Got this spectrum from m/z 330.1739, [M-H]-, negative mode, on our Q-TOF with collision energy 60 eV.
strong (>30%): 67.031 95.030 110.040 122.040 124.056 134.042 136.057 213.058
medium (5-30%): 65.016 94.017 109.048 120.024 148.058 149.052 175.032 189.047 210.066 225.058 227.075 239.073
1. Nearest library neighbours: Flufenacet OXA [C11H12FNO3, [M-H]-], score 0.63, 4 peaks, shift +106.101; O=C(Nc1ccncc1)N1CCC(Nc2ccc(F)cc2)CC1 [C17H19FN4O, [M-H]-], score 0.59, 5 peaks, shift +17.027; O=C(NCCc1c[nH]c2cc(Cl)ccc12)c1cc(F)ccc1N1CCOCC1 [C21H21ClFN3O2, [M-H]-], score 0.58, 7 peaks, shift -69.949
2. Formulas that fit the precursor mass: C17H22FN5O (+1.0 ppm), C13H27F2NO6 (+1.6 ppm), C9H26FN7O3S (+3.0 ppm), C20H21N5 (+4.5 ppm), C9H23F2N7O4 (+9.7 ppm); 26 CHNOPSFCl formulas within 10 ppm
3. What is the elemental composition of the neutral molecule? C17H22FN5O
4. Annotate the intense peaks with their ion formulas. 136.057 C8H7FN-; 134.042 C8H5FN-; 124.056 C7H7FN-
5. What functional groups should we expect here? amide; tertiary amine; aniline nitrogen; benzene ring; piperazine; pyrazole; aryl fluoride
6. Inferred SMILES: CC(NC(=O)c1cc[nH]n1)c1cc(F)ccc1N1CCN(C)CC1
